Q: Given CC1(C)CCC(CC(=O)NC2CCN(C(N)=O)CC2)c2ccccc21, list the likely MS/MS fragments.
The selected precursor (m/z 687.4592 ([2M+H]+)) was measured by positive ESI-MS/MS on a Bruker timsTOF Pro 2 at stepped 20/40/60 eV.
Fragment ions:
dominant: [344.2337 [C20H30N3O2+] / 127.0873 [C6H11N2O+]]
intermediate: [327.2070 [C20H27N2O2+] / 159.1176 [C12H15+] / 144.1139 [C6H14N3O+]]
